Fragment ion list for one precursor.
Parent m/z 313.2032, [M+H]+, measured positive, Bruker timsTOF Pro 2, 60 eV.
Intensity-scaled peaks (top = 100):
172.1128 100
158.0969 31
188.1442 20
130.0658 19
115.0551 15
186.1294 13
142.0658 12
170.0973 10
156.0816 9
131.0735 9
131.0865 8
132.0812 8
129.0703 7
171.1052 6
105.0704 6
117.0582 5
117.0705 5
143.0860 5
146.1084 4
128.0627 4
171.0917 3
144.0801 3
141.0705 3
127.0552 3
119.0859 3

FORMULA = C18H24N4O
NAME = 7-tert-butyl-2-(1-ethyl-1H-1,2,3-triazole-5-carbonyl)-1,2,3,4-tetrahydroisoquinoline
SMILES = CCn1nncc1C(=O)N1CCc2ccc(C(C)(C)C)cc2C1
